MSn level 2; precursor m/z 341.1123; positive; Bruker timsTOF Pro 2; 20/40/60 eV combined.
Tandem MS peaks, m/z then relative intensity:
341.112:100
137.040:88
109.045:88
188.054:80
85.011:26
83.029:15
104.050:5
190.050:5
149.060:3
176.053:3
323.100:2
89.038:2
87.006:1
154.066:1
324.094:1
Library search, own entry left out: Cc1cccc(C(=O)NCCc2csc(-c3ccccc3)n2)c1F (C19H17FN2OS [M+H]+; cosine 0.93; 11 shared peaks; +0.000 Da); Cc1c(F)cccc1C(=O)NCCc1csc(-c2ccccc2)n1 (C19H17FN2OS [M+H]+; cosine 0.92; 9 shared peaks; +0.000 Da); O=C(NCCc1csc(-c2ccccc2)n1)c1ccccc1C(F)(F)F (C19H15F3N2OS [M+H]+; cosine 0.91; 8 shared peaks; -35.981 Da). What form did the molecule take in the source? [M+H]+. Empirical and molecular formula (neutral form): C19H17FN2OS. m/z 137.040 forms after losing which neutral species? C11H12N2S. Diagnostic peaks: 109.045 = fluorobenzyl. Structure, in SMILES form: Cc1cc(F)cc(C(=O)NCCc2csc(-c3ccccc3)n2)c1.
